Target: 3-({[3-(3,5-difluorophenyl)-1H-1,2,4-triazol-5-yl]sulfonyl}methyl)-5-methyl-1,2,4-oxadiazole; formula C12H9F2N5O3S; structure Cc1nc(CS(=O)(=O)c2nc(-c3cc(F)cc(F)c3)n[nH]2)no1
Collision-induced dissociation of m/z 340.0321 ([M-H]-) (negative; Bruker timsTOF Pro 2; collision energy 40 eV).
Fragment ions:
strong (>30%): 83.0255 [C3H3N2O-] 180.0379 [C8H4F2N3-]
medium (5-30%): 222.0487 298.0210 [C10H6F2N5O2S-]
weak (<5%): 258.0156 [C9H6F2N3O2S-] 207.0490 205.0330 283.0132 219.0366 220.0423
